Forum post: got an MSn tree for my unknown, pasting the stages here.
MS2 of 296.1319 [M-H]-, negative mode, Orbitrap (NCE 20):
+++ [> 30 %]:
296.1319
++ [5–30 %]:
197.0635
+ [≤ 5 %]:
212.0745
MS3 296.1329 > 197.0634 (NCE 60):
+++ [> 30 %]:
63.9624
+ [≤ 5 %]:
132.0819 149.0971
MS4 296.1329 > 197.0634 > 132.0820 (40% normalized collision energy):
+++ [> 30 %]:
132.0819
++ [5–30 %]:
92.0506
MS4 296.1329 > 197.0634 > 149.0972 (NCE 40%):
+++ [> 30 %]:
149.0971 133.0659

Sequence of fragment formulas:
C15H22NO3S- -(C5H9NO)-> C10H13O2S- -(OS)-> C10H13O-
{"formula": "C15H23NO3S", "smiles": "c1cc(C(C)(C)C)ccc1S(=O)(=O)NCC1(O)CCC1"}
